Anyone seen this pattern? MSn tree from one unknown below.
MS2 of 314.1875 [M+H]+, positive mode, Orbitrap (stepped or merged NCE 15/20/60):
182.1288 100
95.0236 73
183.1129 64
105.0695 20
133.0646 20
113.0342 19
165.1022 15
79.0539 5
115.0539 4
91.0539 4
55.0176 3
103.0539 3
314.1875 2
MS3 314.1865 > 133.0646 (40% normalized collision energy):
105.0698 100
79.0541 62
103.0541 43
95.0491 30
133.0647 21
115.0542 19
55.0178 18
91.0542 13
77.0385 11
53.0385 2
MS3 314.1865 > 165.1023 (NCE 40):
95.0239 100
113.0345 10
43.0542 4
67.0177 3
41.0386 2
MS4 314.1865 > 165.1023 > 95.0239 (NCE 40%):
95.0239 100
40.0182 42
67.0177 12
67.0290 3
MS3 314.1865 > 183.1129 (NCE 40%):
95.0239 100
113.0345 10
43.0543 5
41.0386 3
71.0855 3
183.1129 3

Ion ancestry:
C18H24N3O2+ -(C9H15N3O)-> C9H9O+
C18H24N3O2+ -(C9H11NO)-> C9H13N2O+ -(C5H10)-> C4H3N2O+
Which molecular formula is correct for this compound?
C18H23N3O2
Inferred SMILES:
CCC(CC)n1ccc(C(=O)NC2c3ccccc3CC2O)n1
